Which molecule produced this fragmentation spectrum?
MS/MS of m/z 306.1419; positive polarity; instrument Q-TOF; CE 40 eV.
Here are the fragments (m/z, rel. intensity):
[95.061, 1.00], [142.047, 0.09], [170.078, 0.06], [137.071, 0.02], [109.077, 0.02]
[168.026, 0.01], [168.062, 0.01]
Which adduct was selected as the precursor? [M+H]+. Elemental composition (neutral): C16H17F2N3O. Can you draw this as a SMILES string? c1cc(F)c2c(c1F)N(C(=O)CCc1cnn(C)c1)CCC2. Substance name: 1-(5,8-difluoro-1,2,3,4-tetrahydroquinolin-1-yl)-3-(1-methyl-1H-pyrazol-4-yl)propan-1-one.
